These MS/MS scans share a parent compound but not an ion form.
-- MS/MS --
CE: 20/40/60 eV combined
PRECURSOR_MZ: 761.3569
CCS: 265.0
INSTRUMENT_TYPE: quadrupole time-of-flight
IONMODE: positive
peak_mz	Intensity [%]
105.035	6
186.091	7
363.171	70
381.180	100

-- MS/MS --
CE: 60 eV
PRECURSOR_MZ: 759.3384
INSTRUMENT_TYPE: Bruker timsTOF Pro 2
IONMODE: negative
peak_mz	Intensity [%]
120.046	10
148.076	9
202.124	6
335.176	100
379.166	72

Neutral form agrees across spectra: 380.1748 from 761.3569 as [2M+H]+, 380.1728 from 759.3384 as [2M-H]-.
Molecular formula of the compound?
C22H24N2O4
Assign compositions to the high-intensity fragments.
from the [2M+H]+ precursor, 381.180 C22H25N2O4+, 363.171 C22H23N2O3+, 186.091 C12H12NO+, 105.035 C7H5O+
Report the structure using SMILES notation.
O=C(CCc1ccc(C(=O)O)cc1)NC1CCN(C(=O)c2ccccc2)CC1
What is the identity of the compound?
4-{2-[(1-benzoylpiperidin-4-yl)carbamoyl]ethyl}benzoic acid
